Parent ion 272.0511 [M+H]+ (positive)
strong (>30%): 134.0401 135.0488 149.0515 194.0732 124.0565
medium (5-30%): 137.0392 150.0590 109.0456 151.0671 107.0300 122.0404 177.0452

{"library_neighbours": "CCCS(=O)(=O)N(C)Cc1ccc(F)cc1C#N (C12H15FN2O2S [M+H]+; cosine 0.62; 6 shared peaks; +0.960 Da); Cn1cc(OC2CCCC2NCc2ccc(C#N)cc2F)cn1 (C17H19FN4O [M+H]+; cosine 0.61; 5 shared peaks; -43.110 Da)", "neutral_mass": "271.0427", "candidate_formulas": "C7H9ClF3N5O (-3.5 ppm), C10H10FN3O3S (+4.2 ppm), C10H10F5NS (-5.9 ppm), C7H14NO8P (-6.9 ppm); 33 CHNOPSFCl formulas within 10 ppm", "formula": "C10H10FN3O3S", "diagnostic_ions": "109.0456 = fluorobenzyl", "smiles": "Cc1ccc(F)cc1-c1nnc(NS(C)(=O)=O)o1", "name": "N-[5-(5-fluoro-2-methylphenyl)-1,3,4-oxadiazol-2-yl]methanesulfonamide", "instrument": "Bruker timsTOF Pro 2", "collision_energy": "40 eV", "ccs": "159.2"}
